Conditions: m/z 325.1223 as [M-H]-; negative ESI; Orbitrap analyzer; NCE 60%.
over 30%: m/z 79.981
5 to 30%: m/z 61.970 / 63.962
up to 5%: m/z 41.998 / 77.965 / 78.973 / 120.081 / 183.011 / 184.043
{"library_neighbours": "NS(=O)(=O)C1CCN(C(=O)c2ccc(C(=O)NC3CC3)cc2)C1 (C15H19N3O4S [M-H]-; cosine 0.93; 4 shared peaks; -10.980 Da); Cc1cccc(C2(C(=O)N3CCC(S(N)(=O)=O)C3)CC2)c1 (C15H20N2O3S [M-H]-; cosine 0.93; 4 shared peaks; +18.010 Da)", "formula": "C15H22N2O4S", "precursor_ion": "C15H21N2O4S-", "smiles": "Cc1cc(C(=O)NC2CCCOCC2)cc(S(N)(=O)=O)c1C"}
